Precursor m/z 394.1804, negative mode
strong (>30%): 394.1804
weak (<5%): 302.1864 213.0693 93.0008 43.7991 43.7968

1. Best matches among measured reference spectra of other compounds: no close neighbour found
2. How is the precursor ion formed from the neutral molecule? [M-H]-
3. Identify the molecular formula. C19H29N3O4S
4. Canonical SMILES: CCS(=O)(=O)Nc1ccc(NC(=O)NC2C(C)C(OC)C23CCC3)cc1C
5. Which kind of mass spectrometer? Orbitrap ID-X
6. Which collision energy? 20% (normalized)
